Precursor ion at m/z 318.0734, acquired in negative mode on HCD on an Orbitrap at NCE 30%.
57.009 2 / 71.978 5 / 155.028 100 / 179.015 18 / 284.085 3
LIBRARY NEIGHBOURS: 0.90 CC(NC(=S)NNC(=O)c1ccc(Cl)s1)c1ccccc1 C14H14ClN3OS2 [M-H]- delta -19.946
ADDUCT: [M-H]-
CANDIDATE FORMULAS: C10H9F4N7O (+0.6 ppm), C14H19ClFNO2S (-0.7 ppm), C9H20Cl2FN5S (+2.0 ppm), C15H17N3OS2 (-2.0 ppm), C11H14FN3O7 (-2.8 ppm); 34 CHNOPSFCl formulas within 5 ppm
FORMULA: C15H17N3OS2
PRECURSOR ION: C15H16N3OS2-
SMILES: Cc1cc(C(=O)NNC(=S)NC(C)c2ccccc2)cs1
